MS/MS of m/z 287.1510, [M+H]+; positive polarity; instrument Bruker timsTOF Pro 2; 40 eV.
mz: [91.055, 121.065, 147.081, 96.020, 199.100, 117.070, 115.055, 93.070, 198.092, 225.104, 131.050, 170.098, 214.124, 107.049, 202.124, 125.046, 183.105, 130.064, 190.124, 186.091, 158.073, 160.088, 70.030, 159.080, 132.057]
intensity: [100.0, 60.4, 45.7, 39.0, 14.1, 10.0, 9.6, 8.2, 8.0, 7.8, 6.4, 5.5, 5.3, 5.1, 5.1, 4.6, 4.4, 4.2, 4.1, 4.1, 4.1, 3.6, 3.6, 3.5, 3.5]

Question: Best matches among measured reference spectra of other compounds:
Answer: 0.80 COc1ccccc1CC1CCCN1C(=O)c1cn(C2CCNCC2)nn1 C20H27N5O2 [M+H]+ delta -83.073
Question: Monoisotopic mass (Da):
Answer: 286.1430
Question: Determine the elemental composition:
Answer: C15H18N4O2
Question: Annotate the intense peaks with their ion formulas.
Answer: 199.100 C11H11N4+; 147.081 C10H11O+; 121.065 C8H9O+; 117.070 C9H9+; 115.055 C9H7+; 96.020 C3H2N3O+; 93.070 C7H9+; 91.055 C7H7+
Question: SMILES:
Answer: N1(C(=O)c2c[nH]nn2)CCCC1Cc1ccccc1OC
